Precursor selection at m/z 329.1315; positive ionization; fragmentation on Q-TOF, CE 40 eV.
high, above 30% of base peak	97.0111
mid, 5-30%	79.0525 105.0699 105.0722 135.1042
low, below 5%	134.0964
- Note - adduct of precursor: [M+H]+
- Neutral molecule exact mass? 328.1245
- Candidate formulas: C18H20N2O2S (-1.0 ppm), C10H24N4O4S2 (+1.0 ppm), C9H19F2N6O3P (+5.5 ppm), C18H17FN2O3 (+5.8 ppm), C13H18ClFN6O (+8.4 ppm); 59 CHNOPSFCl formulas within 10 ppm
- Provide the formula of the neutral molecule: C18H20N2O2S
- Structure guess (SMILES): O=C1CCC(C(=O)N(CCc2ccccc2)Cc2cccs2)N1
- Record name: (2R)-5-oxo-N-(2-phenylethyl)-N-[(thiophen-2-yl)methyl]pyrrolidine-2-carboxamide
